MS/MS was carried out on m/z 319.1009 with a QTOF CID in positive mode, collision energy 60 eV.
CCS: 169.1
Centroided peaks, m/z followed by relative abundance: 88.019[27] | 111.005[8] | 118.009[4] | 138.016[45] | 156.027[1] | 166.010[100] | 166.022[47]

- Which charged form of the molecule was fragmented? [M+H]+
- Assign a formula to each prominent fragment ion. 166.010 C8H2F2NO+; 138.016 C7H2F2N+; 118.009 C7HFN+; 111.005 C6HF2+
- Formula: C15H12F2N4O2
- Predicted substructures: amide; nitrile; benzene ring; pyrrolidine; aryl fluoride
- Identify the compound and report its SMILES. Cc1noc(C2CCN(C(=O)c3c(F)cc(C#N)cc3F)C2)n1
- Library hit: 3,5-difluoro-4-[3-(3-methyl-1,2,4-oxadiazol-5-yl)pyrrolidine-1-carbonyl]benzonitrile
